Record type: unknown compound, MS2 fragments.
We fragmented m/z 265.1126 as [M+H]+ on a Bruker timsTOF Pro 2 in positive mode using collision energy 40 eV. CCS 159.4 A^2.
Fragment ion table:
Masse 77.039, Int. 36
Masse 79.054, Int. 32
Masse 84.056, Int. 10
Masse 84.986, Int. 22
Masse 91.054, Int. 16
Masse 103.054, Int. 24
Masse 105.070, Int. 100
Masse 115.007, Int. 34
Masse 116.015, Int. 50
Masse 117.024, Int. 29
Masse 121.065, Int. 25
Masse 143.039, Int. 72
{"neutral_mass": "264.1045", "precursor_ion": "C12H17N4OS+", "formula": "C12H16N4OS", "smiles": "Cc1cccc(C)c1OCCSc1nnc(N)[nH]1", "name": "5-{[2-(2,6-dimethylphenoxy)ethyl]sulfanyl}-4H-1,2,4-triazol-3-amine"}
